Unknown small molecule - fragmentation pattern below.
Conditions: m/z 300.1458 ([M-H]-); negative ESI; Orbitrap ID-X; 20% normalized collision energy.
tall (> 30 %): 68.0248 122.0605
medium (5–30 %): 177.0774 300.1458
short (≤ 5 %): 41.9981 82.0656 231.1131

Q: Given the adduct [M-H]-, what is the neutral mass? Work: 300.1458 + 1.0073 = 301.1531 Da.
Tolerance 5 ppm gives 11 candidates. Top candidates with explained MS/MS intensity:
C10H20ClN9 +0.2 ppm, 77%
C15H27NOS2 -1.1 ppm, 30%
C10H19F4N5O +1.7 ppm, 78%
C14H23NO6 +1.8 ppm, 28%
C15H19N5O2 -2.7 ppm, 100%
Formula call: C15H19N5O2 | -2.7 ppm | RDBE 9
Fragment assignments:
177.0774 C8H9N4O-, loss of C7H9NO
122.0605 C7H8NO-, loss of C8H10N4O
68.0248 C2H2N3-, loss of C13H16N2O2
Solution: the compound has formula C15H19N5O2 and SMILES COc1cccc(NC(=O)N2CCCC2Cn2cncn2)c1.
